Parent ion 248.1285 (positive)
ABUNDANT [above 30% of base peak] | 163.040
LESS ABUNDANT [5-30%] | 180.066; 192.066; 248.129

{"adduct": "[M+H]+", "neutral_mass": "247.1208", "formula": "C14H17NO3", "fragments": "192.066 C10H10NO3+, 180.066 C9H10NO3+, 163.040 C9H7O3+", "smiles": "CC1(C)CCN1C(=O)c1cccc2c1OCCO2", "instrument": "Bruker timsTOF Pro 2", "collision_energy": "20 eV", "ccs": "155.2"}
